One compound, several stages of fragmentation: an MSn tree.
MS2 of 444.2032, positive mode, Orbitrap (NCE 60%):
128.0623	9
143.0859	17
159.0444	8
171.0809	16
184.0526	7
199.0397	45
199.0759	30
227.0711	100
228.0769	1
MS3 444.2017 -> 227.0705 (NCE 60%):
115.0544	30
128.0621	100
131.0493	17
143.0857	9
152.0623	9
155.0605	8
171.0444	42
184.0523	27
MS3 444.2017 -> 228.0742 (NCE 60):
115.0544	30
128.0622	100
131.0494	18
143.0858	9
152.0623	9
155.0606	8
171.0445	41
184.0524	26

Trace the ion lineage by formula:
C24H30NO7+ -(C10H19NO4)-> C14H11O3+
So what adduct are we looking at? [M+NH4]+
What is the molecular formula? C24H26O7
In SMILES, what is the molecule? CC=C(C)C(=O)OC1c2c(ccc3ccc(=O)oc23)OC1C(C)(C)OC(=O)C=C(C)C
Library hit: 3'-Angeloyloxy-4'-senecioyloxy-2',3'-dihydrooroselol
